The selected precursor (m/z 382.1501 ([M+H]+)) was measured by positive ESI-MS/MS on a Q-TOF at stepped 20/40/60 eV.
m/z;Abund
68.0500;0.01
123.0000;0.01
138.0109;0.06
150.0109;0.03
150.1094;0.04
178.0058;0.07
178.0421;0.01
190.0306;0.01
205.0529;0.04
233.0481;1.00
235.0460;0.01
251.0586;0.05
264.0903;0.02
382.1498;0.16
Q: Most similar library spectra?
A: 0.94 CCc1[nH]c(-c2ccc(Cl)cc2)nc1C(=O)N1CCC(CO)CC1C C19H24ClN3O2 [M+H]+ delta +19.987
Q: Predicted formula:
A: C19H22ClF2N3O
Q: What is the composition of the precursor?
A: C19H23ClF2N3O+
Q: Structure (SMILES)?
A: CCc1[nH]c(-c2ccc(Cl)cc2)nc1C(=O)N(C)C1CCC(F)(F)CC1
